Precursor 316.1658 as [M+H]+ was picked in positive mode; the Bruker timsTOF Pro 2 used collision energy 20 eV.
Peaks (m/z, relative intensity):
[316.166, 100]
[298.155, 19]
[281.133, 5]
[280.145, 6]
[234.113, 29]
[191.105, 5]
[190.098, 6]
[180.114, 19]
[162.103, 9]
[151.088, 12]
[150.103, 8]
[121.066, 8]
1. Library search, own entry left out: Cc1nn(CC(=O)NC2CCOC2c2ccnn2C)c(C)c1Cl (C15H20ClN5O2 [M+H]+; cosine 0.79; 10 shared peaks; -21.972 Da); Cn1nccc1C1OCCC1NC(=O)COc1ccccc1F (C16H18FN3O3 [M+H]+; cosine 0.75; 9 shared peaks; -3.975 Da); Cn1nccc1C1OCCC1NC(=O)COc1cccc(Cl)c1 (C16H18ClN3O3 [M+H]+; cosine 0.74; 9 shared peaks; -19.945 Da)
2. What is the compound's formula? C17H21N3O3
3. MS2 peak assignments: 298.155 C17H20N3O2+, 234.113 C13H16NO3+, 180.114 C9H14N3O+, 162.103 C9H12N3+, 151.088 C8H11N2O+
4. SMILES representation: Cc1ccc(OCC(=O)NC2CCOC2c2ccnn2C)cc1
